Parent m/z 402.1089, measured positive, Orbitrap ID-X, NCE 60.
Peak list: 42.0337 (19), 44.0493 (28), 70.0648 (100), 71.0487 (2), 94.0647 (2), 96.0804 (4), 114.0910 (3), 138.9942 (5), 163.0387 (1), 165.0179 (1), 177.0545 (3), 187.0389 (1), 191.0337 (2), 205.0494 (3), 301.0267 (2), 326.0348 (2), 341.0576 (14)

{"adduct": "[M+H]+", "formula": "C21H20ClNO5", "groups": "phenol; alcohol; tertiary amine; benzene ring; piperidine; aryl chloride", "smiles": "CN1CCC(c2c(O)cc(O)c3c(=O)cc(-c4ccccc4Cl)oc23)C(O)C1", "name": "Flavopiridol"}
